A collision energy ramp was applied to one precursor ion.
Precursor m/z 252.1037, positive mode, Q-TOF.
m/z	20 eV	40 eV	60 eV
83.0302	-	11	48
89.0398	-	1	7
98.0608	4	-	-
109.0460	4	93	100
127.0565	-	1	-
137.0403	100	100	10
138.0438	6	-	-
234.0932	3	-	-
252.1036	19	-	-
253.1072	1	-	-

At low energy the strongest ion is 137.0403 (C8H6FO+), but at high energy 109.0460 (C7H6F+) outgrows it.
ADDUCT: [M+H]+
FORMULA: C13H14FNO3
SMILES: Cc1ccc(C(=O)N2CCC(C(=O)O)C2)cc1F
